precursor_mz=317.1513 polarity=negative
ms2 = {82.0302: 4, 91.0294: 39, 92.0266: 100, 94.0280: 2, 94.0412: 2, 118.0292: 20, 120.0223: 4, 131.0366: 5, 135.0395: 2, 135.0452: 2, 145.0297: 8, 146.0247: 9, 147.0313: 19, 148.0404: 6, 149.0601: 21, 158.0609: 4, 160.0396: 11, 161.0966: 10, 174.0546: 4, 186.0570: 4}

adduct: [M-H]-
formula: C17H22N2O4
fragments: 149.0601 C9H9O2-; 147.0313 C8H5NO2-; 118.0292 C7H4NO-; 92.0266 C6H4O-; 91.0294 C5H3N2-
smiles: NC(=O)C1(O)CCN(C(=O)c2cccc(OC3CCCC3)c2)C1
instrument: Bruker timsTOF Pro 2
collision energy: 60 eV
ccs: 176.3
